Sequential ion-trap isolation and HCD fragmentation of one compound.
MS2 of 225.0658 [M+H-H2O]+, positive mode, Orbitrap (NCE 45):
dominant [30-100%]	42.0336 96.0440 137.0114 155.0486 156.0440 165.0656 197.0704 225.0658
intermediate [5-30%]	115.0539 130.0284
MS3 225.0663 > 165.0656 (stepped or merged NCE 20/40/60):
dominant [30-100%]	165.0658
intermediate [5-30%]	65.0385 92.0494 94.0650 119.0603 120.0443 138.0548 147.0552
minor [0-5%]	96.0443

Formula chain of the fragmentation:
C13H9N2O2+ -(C5)-> C8H9N2O2+
Which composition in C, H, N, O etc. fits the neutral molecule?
C13H10N2O3
Which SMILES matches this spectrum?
Cn1cc(C(=O)O)c(-c2coc3ccccc23)n1
